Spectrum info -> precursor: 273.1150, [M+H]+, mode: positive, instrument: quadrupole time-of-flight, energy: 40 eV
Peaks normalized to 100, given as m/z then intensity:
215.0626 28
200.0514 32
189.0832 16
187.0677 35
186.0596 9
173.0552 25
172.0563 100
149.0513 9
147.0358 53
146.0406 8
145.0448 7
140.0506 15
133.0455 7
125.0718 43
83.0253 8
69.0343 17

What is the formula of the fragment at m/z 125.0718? C6H9N2O+. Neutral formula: C14H13FN4O. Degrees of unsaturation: 10. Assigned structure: Cc1noc(C2CCN(c3cccc(F)c3C#N)C2)n1.
